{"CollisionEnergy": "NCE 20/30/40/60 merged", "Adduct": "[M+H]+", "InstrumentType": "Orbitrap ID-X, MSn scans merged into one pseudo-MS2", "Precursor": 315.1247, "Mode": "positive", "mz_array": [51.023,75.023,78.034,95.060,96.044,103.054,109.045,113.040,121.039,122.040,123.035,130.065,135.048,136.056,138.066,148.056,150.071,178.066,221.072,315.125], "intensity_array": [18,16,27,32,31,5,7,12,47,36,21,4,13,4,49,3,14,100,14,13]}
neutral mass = 314.1179
formula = C16H15FN4O2
fragments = 178.066 C10H9FNO+, 138.066 C6H8N3O+, 122.040 C7H5FN+, 121.039 C6H5N2O+, 95.060 C5H7N2+
smiles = O=C(Nc1ccccn1)NC1CC(=O)N(c2ccc(F)cc2)C1
